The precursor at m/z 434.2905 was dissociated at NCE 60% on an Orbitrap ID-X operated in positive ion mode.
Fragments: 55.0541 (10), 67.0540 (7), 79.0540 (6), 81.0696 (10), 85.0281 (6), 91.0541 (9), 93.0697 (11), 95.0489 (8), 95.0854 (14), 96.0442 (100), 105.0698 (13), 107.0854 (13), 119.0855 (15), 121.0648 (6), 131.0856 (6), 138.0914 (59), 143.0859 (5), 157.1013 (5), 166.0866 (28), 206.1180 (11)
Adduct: [M+H]+
Formula: C25H39NO5
Groups: lactam, ketone, alcohol, methoxy
Name: Flavichalasine F
Smiles: COC1CC(=O)C23C(=O)NC(CC(C)C)C2C(C)C(C)=CC3C=C(C)CCC(O)C1O
Reported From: Aspergillus flavipes
